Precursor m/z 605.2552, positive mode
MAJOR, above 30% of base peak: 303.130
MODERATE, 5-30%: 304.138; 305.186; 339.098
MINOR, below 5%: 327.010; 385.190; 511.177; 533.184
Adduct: [2M+H]+
Formula: C14H17F3N2O2
Rdbe: 6
Instrument: Bruker timsTOF Pro 2
Collision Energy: 20 eV
Ccs: 228.2
